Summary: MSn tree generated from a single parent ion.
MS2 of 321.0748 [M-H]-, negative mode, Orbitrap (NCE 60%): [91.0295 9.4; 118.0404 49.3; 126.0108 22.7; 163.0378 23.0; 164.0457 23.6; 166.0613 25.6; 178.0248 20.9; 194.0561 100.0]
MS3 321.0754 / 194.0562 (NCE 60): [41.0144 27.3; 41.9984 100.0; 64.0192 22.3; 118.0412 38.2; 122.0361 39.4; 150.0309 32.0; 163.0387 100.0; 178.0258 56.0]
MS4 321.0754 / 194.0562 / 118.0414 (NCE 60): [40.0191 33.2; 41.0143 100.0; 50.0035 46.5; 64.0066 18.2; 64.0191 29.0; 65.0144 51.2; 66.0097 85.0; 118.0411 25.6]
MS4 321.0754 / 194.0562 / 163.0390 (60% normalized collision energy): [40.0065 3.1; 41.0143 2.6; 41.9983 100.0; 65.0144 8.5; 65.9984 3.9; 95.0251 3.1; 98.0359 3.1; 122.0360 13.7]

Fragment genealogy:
C14H14ClN4O3-, minus C6H6ClN gives C8H8N3O3-, minus C2H4O3 gives C6H4N3-
C14H14ClN4O3-, minus C6H6ClN gives C8H8N3O3-, minus CH3O gives C7H5N3O2-
Formula: C14H15ClN4O3
Name: 2-[2-AMINO-4-(METHOXYMETHYL)-6-OXO-1,6-DIHYDROPYRIMIDIN-1-YL]-N-(4-CHLOROPHENYL)ACETAMIDE
Smiles: COCc1cc(=O)n(CC(=O)Nc2ccc(Cl)cc2)c(N)n1
